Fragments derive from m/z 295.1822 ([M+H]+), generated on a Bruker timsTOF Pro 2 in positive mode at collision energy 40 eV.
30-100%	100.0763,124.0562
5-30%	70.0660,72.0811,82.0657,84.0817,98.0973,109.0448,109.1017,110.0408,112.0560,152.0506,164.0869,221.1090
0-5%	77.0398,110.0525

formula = C16H23FN2O2
smiles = CC1(C)CC(NCC(=O)Nc2ccccc2F)C(C)(C)O1
